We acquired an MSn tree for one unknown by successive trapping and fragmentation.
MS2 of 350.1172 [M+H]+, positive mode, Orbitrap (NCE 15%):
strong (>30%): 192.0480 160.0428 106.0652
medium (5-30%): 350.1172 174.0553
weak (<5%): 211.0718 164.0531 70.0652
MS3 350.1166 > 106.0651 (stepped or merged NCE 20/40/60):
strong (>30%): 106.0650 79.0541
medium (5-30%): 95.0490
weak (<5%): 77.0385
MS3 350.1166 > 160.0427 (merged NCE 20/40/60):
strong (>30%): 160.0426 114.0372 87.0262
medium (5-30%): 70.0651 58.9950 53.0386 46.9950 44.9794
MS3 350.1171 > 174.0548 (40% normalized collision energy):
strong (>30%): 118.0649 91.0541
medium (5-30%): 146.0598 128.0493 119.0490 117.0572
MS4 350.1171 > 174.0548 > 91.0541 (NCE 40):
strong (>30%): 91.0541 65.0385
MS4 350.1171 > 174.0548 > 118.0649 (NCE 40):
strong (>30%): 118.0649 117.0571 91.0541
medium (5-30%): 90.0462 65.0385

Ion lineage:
C16H20N3O4S+ -(C9H12N2O4S)-> C7H8N+
C16H20N3O4S+ -(C10H10N2O2)-> C6H10NO2S+
C16H20N3O4S+ -(C6H12N2O2S)-> C10H8NO2+ -(C3HNO2)-> C7H7+
C16H20N3O4S+ -(C6H12N2O2S)-> C10H8NO2+ -(C2O2)-> C8H8N+
FORMULA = C16H19N3O4S
CLASS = Organoheterocyclic compounds > Lactams > Beta lactams
NP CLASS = Amino acids and Peptides; β-lactams; Penicillins
SMILES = CC1(C)SC2C(NC(=O)C(N)c3ccccc3)C(=O)N2C1C(=O)O
NAME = Ampicillin
